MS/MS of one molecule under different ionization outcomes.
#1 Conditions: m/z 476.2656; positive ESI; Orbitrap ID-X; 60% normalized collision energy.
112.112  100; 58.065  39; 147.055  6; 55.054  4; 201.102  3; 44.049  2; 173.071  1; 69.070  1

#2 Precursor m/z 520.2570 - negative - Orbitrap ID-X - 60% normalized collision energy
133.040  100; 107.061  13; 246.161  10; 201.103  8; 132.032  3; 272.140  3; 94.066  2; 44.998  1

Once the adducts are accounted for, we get 475.2583 from 476.2656 as [M+H]+, 475.2588 from 520.2570 as [M+HCOO]-.
1. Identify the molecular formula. C27H33N5O3
2. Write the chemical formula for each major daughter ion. from the [M+H]+ precursor, 201.102 C12H13N2O+, 147.055 C8H7N2O+, 112.112 C7H14N+, 58.065 C3H8N+, 55.054 C4H7+
3. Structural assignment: O=C(CN1CCCCCC1)Nc1cccc(NC(=O)C2CCN(c3nc4ccccc4o3)CC2)c1
